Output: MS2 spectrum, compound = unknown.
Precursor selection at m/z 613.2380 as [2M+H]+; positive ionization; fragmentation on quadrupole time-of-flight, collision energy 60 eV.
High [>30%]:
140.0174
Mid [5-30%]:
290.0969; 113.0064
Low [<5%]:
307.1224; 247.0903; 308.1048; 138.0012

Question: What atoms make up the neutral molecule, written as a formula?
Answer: C14H18N4O2S
Question: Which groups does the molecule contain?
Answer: amide; thiophene
Question: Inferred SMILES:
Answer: NC(=O)c1csc(CNc2nnc(CC3CCCC3)o2)c1
